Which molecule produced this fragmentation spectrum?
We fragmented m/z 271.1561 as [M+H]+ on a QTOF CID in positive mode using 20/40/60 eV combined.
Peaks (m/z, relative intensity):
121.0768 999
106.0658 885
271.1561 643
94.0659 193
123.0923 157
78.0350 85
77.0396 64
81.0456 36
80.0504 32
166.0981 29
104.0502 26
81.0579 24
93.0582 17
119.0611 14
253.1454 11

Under [M+H]+, neutral M equals 271.1561 - 1.0073 = 270.1488 Da.
Within 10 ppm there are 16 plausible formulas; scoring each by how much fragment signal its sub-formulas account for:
C12H19FN4O2 -1.4 ppm, 100%
C15H18N4O +2.8 ppm, 100%
C13H23N2O2P -3.3 ppm, 98%
C8H15FN10 +8.5 ppm, 100%
C12H22N4OS -9.7 ppm, 100%
Fragment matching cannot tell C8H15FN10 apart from C15H18N4O; the correct formula is C15H18N4O (+2.8 ppm, RDBE 9).
Diagnostic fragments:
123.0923 C7H11N2+, loss of C8H8N2O
121.0768 C7H9N2+, loss of C8H10N2O
106.0658 C7H8N+, loss of C8H11N3O
94.0659 C6H8N+, loss of C9H11N3O
78.0350 C5H4N+, loss of C10H15N3O
We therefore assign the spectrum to O=C(NCCc1ccccn1)C1CCCc2[nH]ncc21, a compound of formula C15H18N4O.
